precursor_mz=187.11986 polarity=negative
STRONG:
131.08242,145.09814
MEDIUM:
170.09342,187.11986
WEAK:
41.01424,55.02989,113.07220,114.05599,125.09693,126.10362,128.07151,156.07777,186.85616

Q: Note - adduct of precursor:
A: [M-H]-
Q: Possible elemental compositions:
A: C7H16N4O2 (-1.0 ppm)
Q: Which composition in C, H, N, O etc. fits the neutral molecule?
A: C7H16N4O2
Q: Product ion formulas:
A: 170.09342 C7H12N3O2-, 55.02989 C2H3N2-
Q: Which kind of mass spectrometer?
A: Orbitrap ID-X
Q: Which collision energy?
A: NCE 20
